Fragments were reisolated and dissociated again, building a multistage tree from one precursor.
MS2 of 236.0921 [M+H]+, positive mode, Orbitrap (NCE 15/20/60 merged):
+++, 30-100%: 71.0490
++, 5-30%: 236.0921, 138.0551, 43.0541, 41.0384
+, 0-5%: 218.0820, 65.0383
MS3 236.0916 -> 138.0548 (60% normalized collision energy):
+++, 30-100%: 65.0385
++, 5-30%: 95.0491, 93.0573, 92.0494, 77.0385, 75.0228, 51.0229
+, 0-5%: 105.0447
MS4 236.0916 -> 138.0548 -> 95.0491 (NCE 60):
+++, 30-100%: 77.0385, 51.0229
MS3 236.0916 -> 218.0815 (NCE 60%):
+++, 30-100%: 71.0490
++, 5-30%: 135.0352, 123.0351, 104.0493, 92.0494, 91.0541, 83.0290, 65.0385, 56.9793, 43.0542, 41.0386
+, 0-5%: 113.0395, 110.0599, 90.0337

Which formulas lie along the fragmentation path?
C12H14NO4+ -(C5H6O2)-> C7H8NO2+ -(CHNO)-> C6H7O+
C12H14NO4+ -(H2O)-> C12H12NO3+
Formula	C12H13NO4
Smiles	O=C(O)c1cccc(NC(=O)C2CCCO2)c1
